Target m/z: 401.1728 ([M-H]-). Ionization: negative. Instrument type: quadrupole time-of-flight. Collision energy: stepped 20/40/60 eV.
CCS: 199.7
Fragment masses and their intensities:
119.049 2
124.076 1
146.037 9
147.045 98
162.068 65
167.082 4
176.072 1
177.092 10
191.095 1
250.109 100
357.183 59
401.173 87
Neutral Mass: 402.1791
Precursor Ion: C21H25N2O6-
Fragments: 357.183 C20H25N2O4-; 250.109 C13H16NO4-; 177.092 C11H13O2-; 162.068 C10H10O2-; 147.045 C9H7O2-
Formula: C21H26N2O6
Rdbe: 10
Smiles: COc1cc2c(cc1OC)C(CC(=O)O)N(C(=O)CCc1c(C)noc1C)CC2
